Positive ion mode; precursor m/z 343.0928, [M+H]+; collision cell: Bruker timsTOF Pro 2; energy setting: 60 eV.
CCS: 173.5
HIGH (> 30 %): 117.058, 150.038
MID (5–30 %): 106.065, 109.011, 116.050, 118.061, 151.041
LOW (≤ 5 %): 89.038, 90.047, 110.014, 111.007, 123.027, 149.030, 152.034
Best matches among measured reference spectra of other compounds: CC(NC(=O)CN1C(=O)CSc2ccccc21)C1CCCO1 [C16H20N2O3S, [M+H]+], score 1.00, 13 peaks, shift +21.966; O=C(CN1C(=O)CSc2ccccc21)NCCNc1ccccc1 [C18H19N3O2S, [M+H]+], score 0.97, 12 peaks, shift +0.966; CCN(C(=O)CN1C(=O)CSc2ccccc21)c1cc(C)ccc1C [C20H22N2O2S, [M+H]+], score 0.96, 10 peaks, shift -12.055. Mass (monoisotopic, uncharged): 342.0850. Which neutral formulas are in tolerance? C15H16F2N2O3S (+1.6 ppm), C12H14F4N2O5 (+4.8 ppm), C16H17F2O4P (+6.6 ppm), C17H14F4O3 (-7.0 ppm), C12H20FO8P (-7.2 ppm); 106 CHNOPSFCl formulas within 10 ppm. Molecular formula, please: C15H16F2N2O3S. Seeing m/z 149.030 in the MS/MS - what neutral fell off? C7H10F2NO3. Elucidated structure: O=C(CN1C(=O)CSc2ccccc21)N1CC(OCC(F)F)C1.
